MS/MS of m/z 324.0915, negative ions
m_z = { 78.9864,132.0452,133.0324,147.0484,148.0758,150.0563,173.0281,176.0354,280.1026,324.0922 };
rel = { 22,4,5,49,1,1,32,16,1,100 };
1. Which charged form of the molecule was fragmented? [M-H]-
2. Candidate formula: C15H19NO5S
3. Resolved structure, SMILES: Cc1ccc(NC(=O)CS(=O)(=O)C2CCCC2)cc1C(=O)O
4. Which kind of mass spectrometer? Bruker timsTOF Pro 2
5. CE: 20 eV
6. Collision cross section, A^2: 171.2
